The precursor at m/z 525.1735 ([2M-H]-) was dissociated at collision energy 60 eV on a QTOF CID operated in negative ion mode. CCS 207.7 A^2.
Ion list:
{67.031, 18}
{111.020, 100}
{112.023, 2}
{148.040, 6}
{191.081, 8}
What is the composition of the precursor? C24H25N6O8-
Top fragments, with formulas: 111.020 C4H3N2O2-, 67.031 C3H3N2-
Propose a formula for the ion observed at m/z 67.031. C3H3N2-
Formula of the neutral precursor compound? C12H13N3O4
What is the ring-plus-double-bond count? 8
Compound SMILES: c1(C(=O)NCCn2cnc(C(=O)O)c2)cc(C)co1
Which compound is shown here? 1-{2-[(4-methylfuran-2-yl)formamido]ethyl}-1H-imidazole-4-carboxylic acid
